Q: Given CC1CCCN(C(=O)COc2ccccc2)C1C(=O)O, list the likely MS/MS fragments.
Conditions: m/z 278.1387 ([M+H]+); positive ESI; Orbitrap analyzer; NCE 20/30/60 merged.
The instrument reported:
HIGH, >30%:
232.133 [C14H18NO2+] / 95.049 [C6H7O+] / 204.138 [C13H18NO+]
MID, 5-30%:
79.054 [C6H7+] / 107.049 [C7H7O+] / 98.096 [C6H12N+] / 278.139 [C15H20NO4+] / 77.038 [C6H5+] / 156.102 [C8H14NO2+] / 139.099 [C8H13NO+] / 110.096 [C7H12N+]
